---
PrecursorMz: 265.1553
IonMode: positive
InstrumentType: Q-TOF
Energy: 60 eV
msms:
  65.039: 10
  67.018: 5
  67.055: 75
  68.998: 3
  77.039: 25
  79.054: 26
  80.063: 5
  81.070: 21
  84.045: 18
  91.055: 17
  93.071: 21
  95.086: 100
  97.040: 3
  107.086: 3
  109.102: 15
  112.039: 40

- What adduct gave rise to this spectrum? [M+H]+
- Formula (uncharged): C14H20N2O3
- Structure, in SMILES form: COc1cc(CNC(=O)CC2CC3CCC2C3)on1
